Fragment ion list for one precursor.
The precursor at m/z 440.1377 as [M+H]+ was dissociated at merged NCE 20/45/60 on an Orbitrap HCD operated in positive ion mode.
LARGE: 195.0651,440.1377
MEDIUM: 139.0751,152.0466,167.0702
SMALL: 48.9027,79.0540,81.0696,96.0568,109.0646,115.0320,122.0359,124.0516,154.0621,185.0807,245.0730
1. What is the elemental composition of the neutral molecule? C21H21N5O4S
2. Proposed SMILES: CCc1nnc2sc(-c3ccc(NC(=O)c4cc(OC)c(OC)c(OC)c4)cc3)nn12
